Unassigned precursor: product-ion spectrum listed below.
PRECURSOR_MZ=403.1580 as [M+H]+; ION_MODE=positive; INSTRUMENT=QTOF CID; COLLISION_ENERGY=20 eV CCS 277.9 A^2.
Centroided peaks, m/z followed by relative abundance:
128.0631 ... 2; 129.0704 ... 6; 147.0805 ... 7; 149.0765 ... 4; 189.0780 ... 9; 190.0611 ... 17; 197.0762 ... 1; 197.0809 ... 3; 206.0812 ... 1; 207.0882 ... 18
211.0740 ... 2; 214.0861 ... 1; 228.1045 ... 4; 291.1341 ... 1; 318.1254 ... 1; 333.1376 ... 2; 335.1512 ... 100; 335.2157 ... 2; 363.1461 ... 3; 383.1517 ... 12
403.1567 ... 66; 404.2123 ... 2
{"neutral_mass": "402.1503", "precursor_ion": "C20H21F2N4O3+", "fragments": "383.1517 C20H20FN4O3+, 190.0611 C9H8N3O2+, 149.0765 C10H10F+, 147.0805 C10H11O+, 129.0704 C10H9+", "formula": "C20H20F2N4O3", "smiles": "Cc1oc(-c2cnn(C)c2)nc1C(=O)NC1CCCc2cc(OC(F)F)ccc21"}
